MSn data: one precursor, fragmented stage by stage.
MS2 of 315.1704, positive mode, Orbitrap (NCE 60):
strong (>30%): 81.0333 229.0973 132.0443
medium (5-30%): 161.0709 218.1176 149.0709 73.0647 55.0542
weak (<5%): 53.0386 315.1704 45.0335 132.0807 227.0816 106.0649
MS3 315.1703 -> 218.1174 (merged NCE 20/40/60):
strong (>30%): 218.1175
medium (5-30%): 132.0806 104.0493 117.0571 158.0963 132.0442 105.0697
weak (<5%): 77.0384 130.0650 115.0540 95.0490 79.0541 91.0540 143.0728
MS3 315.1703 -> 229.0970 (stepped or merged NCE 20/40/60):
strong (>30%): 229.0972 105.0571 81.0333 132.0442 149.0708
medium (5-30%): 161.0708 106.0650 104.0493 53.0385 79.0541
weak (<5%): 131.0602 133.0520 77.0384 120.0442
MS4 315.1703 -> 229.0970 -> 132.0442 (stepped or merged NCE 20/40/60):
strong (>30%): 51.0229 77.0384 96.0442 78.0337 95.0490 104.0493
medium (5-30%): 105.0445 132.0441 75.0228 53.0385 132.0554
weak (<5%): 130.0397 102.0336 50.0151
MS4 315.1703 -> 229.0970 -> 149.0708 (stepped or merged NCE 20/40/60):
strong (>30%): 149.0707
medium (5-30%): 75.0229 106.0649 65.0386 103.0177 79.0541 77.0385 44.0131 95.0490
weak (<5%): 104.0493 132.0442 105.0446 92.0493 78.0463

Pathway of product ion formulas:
C18H23N2O3+ -(C5H7NO)-> C13H16NO2+
C18H23N2O3+ -(C5H10O)-> C13H13N2O2+ -(C5H7NO)-> C8H6NO+
C18H23N2O3+ -(C5H10O)-> C13H13N2O2+ -(C5H4O)-> C8H9N2O+
Adduct: [M+H]+
Formula: C18H22N2O3
Smiles: COC1CCN(c2ccc(C(=O)NCc3ccco3)cc2)CC1
